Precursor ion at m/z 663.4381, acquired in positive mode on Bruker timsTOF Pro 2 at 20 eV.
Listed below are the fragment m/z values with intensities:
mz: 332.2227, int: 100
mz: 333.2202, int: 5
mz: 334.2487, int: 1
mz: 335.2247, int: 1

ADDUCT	[2M+H]+
FORMULA	C20H29NO3
PRECURSOR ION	C40H59N2O6+
